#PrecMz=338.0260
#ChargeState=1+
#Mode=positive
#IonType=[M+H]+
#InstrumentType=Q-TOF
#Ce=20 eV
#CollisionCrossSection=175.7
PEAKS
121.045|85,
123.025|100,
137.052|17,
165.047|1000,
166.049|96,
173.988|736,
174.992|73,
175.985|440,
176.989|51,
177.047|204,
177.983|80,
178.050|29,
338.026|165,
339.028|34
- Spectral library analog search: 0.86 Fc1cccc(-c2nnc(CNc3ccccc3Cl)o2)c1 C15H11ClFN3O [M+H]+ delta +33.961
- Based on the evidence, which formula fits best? C15H10Cl2FN3O
- Chemical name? 2,5-dichloro-N-{[5-(4-fluorophenyl)-1,3,4-oxadiazol-2-yl]methyl}aniline
- Top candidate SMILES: Fc1ccc(-c2nnc(CNc3cc(Cl)ccc3Cl)o2)cc1
